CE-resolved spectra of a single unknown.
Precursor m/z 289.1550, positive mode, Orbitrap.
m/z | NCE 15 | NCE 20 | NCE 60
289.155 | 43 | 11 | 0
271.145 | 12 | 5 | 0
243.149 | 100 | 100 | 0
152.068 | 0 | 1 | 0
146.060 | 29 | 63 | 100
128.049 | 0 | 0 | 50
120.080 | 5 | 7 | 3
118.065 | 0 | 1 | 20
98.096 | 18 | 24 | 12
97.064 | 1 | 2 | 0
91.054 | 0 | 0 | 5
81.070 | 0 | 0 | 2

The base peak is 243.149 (C15H19N2O+) when the collision energy is low and 146.060 (C9H8NO+) when it is high.
- What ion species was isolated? [M+H]+
- Fragment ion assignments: 271.145 C16H19N2O2+, 243.149 C15H19N2O+, 146.060 C9H8NO+, 128.049 C9H6N+, 118.065 C8H8N+, 98.096 C6H12N+
- Assigned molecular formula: C16H20N2O3
- Annotation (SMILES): O=C(NC1(C(=O)O)CCCCC1)N1CCc2ccccc21
